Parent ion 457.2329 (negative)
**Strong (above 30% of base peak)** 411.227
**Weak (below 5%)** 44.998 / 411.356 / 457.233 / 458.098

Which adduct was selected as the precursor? [M+HCOO]-. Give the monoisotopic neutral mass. 412.2362. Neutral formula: C24H32N2O4. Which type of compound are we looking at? Benzoic acids and derivatives. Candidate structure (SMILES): O=C(NC1CCC(Oc2ccc(C(=O)O)cc2)CC1)NC12CC3CC(CC(C3)C1)C2. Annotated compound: trans-AUCB. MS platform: Orbitrap ID-X. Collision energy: 15% (normalized).
